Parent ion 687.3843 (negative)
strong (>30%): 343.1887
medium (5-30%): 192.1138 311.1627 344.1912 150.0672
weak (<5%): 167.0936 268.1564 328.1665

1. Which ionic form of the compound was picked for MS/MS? [2M-H]-
2. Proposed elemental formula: C17H24N6O2
3. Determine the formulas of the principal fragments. 343.1887 C17H23N6O2-, 311.1627 C16H19N6O-, 192.1138 C10H14N3O-, 167.0936 C7H11N4O-, 150.0672 C7H8N3O-
4. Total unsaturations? 9
5. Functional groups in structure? amide; methoxy; pyrrolidine; pyrazole
6. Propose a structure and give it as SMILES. COC1CC(c2ncn[nH]2)N(C(=O)c2cc(C3CCCCC3)n[nH]2)C1
7. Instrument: Bruker timsTOF Pro 2
8. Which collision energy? 60 eV
9. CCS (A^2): 268.5
